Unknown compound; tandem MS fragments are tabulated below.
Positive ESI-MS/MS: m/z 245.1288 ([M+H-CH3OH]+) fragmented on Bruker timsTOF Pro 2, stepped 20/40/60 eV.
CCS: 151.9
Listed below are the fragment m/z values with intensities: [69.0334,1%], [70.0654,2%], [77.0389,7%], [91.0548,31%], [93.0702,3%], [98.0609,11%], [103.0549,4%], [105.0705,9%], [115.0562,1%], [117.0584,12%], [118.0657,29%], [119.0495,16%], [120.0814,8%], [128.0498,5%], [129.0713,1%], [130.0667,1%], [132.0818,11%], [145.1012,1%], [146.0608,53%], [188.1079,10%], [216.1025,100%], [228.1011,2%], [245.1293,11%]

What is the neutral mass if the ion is [M+H-CH3OH]+? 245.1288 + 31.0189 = 276.1477 Da.
13 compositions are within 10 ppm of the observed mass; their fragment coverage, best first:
C9H21N6O2P +5.0 ppm, 100%
C8H17FN8O2 +6.8 ppm, 100%
C15H20N2O3 +1.3 ppm, 99%
Coverage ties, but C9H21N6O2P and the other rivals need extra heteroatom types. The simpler C15H20N2O3 is right (+1.3 ppm; RDBE 7).
Reading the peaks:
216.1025 C13H14NO2+, loss of CH3N
146.0608 C9H8NO+, loss of C5H9NO
119.0495 C8H7O+, loss of C6H10N2O
118.0657 C8H8N+, loss of C6H9NO2
91.0548 C7H7+, loss of C7H10N2O2; benzyl/tropylium
The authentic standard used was N-{[2-(methoxymethyl)phenyl]methyl}-3-methyl-5-oxopyrrolidine-3-carboxamide, C15H20N2O3, SMILES COCc1ccccc1CNC(=O)C1(C)CNC(=O)C1.
